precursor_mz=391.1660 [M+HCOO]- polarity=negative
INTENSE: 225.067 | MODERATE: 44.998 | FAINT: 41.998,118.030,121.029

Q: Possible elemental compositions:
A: C22H22N2O2 (-1.0 ppm), C13H24FN6O2P (-1.3 ppm), C11H27FN4O5S (-2.4 ppm); 25 CHNOPSFCl formulas within 5 ppm
Q: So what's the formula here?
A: C22H22N2O2
Q: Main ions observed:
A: 225.067 C13H9N2O2-
Q: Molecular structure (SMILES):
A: CCOc1ccc(C(Cc2ccccc2)NC(=O)c2ccncc2)cc1
Q: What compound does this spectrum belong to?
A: N-[1-(4-ethoxyphenyl)-2-phenylethyl]isonicotinamide
Q: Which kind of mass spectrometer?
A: Orbitrap ID-X
Q: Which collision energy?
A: NCE 60%
